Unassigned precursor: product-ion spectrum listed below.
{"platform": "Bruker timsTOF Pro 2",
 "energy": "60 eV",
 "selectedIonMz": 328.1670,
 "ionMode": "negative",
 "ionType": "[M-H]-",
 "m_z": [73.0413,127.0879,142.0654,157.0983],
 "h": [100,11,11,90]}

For [M-H]- the neutral molecule weighs 328.1670 + 1.0073 = 329.1743.
Formula: C18H23N3O3, +1.0 ppm, RDBE 9 (one of 36 candidates at 10 ppm).
Candidate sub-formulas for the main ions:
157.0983 C7H13N2O2-, loss of C11H9NO
142.0654 C10H8N-, loss of C8H14N2O3
127.0879 C6H11N2O-, loss of C12H11NO2
Structure: CC(=O)NC(Cc1c[nH]c2ccccc12)C(=O)NCC1CCOC1 (C18H23N3O3).
